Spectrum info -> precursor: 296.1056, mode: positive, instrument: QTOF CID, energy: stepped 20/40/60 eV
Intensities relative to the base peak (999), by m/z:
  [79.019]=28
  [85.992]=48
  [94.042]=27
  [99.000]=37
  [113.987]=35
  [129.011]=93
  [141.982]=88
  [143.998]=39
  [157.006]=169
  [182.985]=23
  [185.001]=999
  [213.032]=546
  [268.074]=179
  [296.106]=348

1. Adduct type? [M+H]+
2. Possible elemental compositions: C7H16F3N3O6 (-2.7 ppm), C15H18ClNO3 (+2.7 ppm), C11H11F2N7O (-3.4 ppm), C11H22NO4PS (-8.1 ppm); 36 CHNOPSFCl formulas within 10 ppm
3. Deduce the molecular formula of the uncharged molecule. C15H18ClNO3
4. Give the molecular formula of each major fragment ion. 268.074 C13H15ClNO3+, 213.032 C10H10ClO3+, 185.001 C8H6ClO3+, 157.006 C7H6ClO2+, 129.011 C6H6ClO+
5. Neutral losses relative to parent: C2H4 (ethylene) to 268.074
6. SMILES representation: CC#CCCNC(=O)c1cc(Cl)c(OCC)c(OC)c1
7. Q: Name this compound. 3-chloro-4-ethoxy-5-methoxy-N-(pent-3-yn-1-yl)benzamide
